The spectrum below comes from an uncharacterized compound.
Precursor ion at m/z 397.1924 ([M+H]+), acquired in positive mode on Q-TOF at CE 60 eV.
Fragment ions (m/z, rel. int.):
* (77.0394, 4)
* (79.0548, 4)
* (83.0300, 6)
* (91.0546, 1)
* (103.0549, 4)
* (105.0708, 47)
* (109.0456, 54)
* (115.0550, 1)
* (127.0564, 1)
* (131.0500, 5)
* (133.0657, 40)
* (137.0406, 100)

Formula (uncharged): C23H25FN2O3. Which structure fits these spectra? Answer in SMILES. Cc1ccc(C(=O)N2CCN(C(=O)CC3CCOc4ccccc43)CC2)cc1F.
